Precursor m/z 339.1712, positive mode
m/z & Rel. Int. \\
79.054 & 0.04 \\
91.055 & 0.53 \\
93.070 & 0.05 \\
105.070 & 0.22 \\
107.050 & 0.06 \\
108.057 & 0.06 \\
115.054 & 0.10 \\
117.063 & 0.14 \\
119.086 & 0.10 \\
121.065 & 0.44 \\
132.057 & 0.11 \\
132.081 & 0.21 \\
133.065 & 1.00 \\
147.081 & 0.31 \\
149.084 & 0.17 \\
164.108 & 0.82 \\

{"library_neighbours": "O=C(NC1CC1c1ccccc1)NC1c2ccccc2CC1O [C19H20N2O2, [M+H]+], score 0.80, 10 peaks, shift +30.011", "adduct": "[M+H]+", "formula": "C20H22N2O3", "precursor_ion": "C20H23N2O3+", "diagnostic_ions": "91.055 = benzyl/tropylium", "smiles": "COc1ccccc1C1CC1NC(=O)NC1c2ccccc2CC1O", "instrument": "Bruker timsTOF Pro 2", "collision_energy": "40 eV", "ccs": "181.6"}
